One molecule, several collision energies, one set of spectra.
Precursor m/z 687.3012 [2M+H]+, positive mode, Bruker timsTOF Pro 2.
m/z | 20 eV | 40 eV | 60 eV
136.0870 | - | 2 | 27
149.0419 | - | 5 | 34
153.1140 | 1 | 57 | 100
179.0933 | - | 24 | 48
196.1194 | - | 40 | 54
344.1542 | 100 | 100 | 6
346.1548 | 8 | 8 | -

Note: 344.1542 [C17H22N5OS+] is the top peak at low CE, replaced by 153.1140 [C7H13N4+] once the energy is high.
Give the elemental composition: C17H21N5OS
Output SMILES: O=C(NCc1nnc2n1CCCC2)NC1CCSc2ccccc21
